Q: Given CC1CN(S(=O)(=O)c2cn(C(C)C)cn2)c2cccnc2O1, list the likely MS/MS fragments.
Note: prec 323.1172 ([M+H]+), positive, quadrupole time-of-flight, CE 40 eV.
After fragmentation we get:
80.0501,25 = C5H6N+ / 94.0293,47 = C5H4NO+ / 95.0369,1000 / 108.0450,42 = C6H6NO+ / 109.0526,177 / 114.9966,73 = C3H3N2OS+ / 120.0448,105 = C7H6NO+ / 121.0402,156 = C6H5N2O+ / 122.0606,45 = C7H8NO+ / 123.0685,129 / 130.9918,24 = C3H3N2O2S+ / 133.0766,98 = C8H9N2+ / 149.0717,185 = C8H9N2O+ / 150.0792,470 = C8H10N2O+ / 157.0438,110 = C6H9N2OS+
CCS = 173.3
